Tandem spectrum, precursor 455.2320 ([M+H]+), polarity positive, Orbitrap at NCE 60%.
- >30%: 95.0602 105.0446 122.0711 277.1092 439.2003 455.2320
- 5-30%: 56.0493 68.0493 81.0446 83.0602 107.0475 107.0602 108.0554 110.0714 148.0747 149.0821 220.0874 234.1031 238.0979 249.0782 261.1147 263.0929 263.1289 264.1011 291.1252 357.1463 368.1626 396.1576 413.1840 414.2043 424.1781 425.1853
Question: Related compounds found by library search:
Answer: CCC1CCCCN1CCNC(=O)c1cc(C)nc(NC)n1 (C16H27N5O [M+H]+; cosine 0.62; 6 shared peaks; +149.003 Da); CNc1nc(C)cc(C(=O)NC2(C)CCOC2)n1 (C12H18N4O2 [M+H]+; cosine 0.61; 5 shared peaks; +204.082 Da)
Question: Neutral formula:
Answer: C25H26N8O
Question: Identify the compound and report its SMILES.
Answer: CC(C)c1nn(-c2ccc(C(N)=O)cc2CC)c2nccc(-n3cnc(-c4cnn(C)c4)c3)c12
